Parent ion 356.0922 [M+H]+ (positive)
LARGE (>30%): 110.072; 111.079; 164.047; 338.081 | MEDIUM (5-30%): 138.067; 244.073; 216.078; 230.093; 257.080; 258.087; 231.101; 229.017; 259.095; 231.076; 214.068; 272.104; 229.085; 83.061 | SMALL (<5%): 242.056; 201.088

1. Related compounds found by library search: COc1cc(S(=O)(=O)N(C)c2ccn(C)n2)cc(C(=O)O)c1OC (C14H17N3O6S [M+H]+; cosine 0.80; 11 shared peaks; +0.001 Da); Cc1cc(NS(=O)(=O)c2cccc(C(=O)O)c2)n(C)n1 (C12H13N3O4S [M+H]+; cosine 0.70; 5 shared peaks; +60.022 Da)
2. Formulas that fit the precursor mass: C7H14F5N7O2S (-0.2 ppm), C14H17N3O6S (+3.1 ppm), C12H14FN7O3S (-3.8 ppm), C11H22Cl2F3N3S (-4.0 ppm), C16H18ClNO6 (+7.5 ppm); 108 CHNOPSFCl formulas within 10 ppm
3. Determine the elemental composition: C14H17N3O6S
4. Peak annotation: 338.081 C14H16N3O5S+, 229.017 C9H9O5S+, 111.079 C7H11O+, 110.072 C5H8N3+, 83.061 C4H7N2+
5. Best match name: 5-[(1,5-dimethyl-1H-pyrazol-3-yl)sulfamoyl]-2,3-dimethoxybenzoic acid
6. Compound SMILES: COc1cc(S(=O)(=O)Nc2cc(C)n(C)n2)cc(C(=O)O)c1OC
7. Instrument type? Bruker timsTOF Pro 2
8. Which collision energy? 40 eV
